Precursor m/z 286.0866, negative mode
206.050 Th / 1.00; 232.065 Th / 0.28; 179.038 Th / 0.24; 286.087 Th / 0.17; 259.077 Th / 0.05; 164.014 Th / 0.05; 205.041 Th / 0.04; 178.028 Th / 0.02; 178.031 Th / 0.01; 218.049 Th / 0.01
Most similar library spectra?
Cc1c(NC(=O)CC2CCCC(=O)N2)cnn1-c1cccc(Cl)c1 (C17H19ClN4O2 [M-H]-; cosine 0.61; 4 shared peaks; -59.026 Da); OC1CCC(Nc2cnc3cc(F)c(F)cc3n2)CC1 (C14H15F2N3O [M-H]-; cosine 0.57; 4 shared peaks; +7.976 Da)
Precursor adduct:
[M-H]-
Provide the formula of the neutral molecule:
C14H14ClN5
Number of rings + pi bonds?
10
Connectivity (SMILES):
Cc1c(NCc2ncc[nH]2)cnn1-c1cccc(Cl)c1
Record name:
1-(3-chlorophenyl)-N-[(1H-imidazol-2-yl)methyl]-5-methyl-1H-pyrazol-4-amine
MS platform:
Bruker timsTOF Pro 2
Energy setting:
20 eV
Collision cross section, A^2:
171.5
